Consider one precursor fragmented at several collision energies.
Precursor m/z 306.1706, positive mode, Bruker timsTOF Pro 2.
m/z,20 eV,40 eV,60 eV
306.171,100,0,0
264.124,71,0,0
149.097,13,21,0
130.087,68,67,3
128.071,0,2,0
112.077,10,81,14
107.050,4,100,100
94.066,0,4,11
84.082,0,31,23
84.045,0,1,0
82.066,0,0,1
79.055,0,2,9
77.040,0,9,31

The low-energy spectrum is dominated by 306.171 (C17H24NO4+), the high-energy spectrum by 107.050 (C7H7O+).
Adduct	[M+H]+
Fragments	264.124 C14H18NO4+; 149.097 C10H13O+; 130.087 C6H12NO2+; 112.077 C6H10NO+; 107.050 C7H7O+; 94.066 C6H8N+; 84.082 C5H10N+; 77.040 C6H5+
Formula	C17H23NO4
Smiles	CC(C)Oc1cccc(CC(=O)N2CCC(C(=O)O)CC2)c1
